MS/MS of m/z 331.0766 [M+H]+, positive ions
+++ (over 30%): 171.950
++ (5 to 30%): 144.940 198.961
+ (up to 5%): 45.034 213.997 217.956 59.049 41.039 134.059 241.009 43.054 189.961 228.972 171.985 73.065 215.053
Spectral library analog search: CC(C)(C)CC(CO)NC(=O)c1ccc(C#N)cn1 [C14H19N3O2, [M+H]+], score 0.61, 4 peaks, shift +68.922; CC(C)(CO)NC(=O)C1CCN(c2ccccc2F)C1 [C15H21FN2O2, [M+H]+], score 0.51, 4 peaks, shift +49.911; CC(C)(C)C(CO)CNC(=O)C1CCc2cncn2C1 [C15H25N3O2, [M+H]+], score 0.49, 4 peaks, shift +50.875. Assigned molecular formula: C12H19BrN4O2. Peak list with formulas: 198.961 C5H4BrN4+; 171.950 C4H3BrN3+; 45.034 C2H5O+. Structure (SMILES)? COCCCNC(=O)c1nc(NC(C)C)ncc1Br. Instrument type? Orbitrap ID-X. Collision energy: NCE 60.
